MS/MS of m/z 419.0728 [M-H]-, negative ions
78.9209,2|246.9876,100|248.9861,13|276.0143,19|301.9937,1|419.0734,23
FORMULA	C18H21BrN4O3
FRAGMENTS	276.0143 C12H11BrN3-; 246.9876 C11H8BrN2-
GROUPS	ester; methoxy; urea; benzene ring; imidazole; aryl bromide
SMILES	C(=O)(NCCCC(=O)OC)N1CCc2[nH]cnc2C1c1ccc(Br)cc1
INSTRUMENT	Bruker timsTOF Pro 2
COLLISION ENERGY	20 eV
CCS	191.2
